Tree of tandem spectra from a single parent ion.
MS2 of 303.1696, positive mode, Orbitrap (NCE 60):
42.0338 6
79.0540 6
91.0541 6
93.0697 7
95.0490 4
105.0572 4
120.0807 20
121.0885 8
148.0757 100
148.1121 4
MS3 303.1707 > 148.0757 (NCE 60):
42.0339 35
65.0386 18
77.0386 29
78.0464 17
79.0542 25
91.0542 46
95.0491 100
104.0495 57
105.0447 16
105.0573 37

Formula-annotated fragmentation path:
C17H23N2O3+ -(C8H13NO2)-> C9H10NO+
Ion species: [M+H]+
Neutral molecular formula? C17H22N2O3
Elucidated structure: CC(C=CC(=O)NO)=CC(C)C(=O)c1ccc(N(C)C)cc1
Putative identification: trichostatin A
